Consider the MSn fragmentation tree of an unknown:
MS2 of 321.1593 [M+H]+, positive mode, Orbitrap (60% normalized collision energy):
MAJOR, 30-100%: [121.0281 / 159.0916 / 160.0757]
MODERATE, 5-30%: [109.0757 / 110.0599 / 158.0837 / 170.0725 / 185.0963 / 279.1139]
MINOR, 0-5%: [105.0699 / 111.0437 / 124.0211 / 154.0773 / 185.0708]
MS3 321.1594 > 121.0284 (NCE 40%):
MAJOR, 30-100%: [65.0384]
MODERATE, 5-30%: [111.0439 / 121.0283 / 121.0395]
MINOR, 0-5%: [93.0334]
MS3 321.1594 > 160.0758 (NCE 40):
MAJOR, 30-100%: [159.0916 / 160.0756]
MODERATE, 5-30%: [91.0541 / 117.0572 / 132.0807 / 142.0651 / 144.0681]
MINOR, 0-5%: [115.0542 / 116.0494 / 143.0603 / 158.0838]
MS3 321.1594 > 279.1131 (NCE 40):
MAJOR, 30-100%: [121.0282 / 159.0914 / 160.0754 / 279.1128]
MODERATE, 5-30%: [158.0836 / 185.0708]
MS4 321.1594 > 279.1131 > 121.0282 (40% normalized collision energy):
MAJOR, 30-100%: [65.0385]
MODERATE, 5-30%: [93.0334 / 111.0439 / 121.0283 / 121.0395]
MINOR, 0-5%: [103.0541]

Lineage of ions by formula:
C20H21N2O2+ -(C13H16N2)-> C7H5O2+
C20H21N2O2+ -(C10H11NO)-> C10H10NO+
C20H21N2O2+ -(C3H6)-> C17H15N2O2+ -(C10H10N2)-> C7H5O2+
1. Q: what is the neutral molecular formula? C20H20N2O2
2. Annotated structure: Cc1ccc2c(NC(=O)c3ccc(OC(C)C)cc3)cccc2n1
